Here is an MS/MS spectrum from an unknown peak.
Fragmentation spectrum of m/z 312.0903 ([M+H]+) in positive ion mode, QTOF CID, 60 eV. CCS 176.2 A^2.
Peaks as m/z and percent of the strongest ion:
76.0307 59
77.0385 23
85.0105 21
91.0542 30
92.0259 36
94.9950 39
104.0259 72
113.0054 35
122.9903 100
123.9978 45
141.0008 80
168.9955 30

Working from [M+H]+: M = 312.0903 - 1.0073 = 311.0830 Da.
Of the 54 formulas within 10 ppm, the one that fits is C14H17NO5S (+0.9 ppm, RDBE 7).
Fragment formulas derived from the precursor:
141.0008 C6H5O2S+, loss of C8H13NO3
123.9978 C6H4OS+, loss of C8H14NO4
122.9903 C6H3OS+, loss of C8H15NO4
113.0054 C5H5OS+, loss of C9H13NO4
104.0259 C7H4O+, loss of C7H14NO4S
94.9950 C5H3S+, loss of C9H15NO5
76.0307 C6H4+, loss of C8H14NO5S
Likely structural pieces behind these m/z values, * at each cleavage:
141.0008 *c1cccc(S(*)(=O)=O)c1
104.0259 *C(=O)c1cccc(*)c1
76.0307 *c1cccc(*)c1
Taken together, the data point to (1s,3s)-3-[3-(ethanesulfonyl)benzamido]cyclobutane-1-carboxylic acid (C14H17NO5S; CCS(=O)(=O)c1cccc(C(=O)NC2CC(C(=O)O)C2)c1).
